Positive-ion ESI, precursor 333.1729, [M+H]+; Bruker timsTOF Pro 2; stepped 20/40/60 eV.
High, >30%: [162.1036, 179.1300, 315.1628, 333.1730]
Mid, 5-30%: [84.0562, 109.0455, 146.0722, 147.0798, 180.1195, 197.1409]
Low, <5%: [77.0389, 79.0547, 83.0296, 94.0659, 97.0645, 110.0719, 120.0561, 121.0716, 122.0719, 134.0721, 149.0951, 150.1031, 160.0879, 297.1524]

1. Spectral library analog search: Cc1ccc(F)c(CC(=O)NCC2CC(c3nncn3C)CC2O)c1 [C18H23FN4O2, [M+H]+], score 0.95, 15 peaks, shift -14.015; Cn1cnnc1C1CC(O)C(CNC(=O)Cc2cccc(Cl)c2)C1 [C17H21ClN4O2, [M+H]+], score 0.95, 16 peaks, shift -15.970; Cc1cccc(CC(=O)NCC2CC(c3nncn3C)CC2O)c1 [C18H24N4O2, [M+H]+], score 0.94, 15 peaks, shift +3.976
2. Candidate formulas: C17H21FN4O2 (+2.3 ppm), C16H26ClFN2O2 (-3.2 ppm), C14H22F6N2 (-9.3 ppm), C10H26FN4O5P (+9.4 ppm), C16H29ClN2OS (-9.9 ppm); 42 CHNOPSFCl formulas within 10 ppm
3. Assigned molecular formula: C17H21FN4O2
4. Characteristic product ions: 109.0455 = fluorobenzyl; 77.0389 = phenyl
5. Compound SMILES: Cn1cnnc1C1CC(O)C(CNC(=O)Cc2ccc(F)cc2)C1
